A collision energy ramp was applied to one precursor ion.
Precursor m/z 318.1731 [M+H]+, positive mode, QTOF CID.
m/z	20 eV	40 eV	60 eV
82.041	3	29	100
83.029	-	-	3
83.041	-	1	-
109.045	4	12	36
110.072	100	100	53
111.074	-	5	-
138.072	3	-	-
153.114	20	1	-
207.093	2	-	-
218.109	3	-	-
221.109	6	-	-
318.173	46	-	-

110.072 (C5H8N3+) dominates at low energy and 82.041 (C3H4N3+) at high energy.
{"fragments": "153.114 C7H13N4+; 110.072 C5H8N3+; 109.045 C7H6F+; 82.041 C3H4N3+", "formula": "C16H20FN5O", "smiles": "CCn1ncc(CNC2CCN(Cc3ccc(F)cc3)C2=O)n1", "name": "3-{[(2-ethyl-2H-1,2,3-triazol-4-yl)methyl]amino}-1-[(4-fluorophenyl)methyl]pyrrolidin-2-one"}
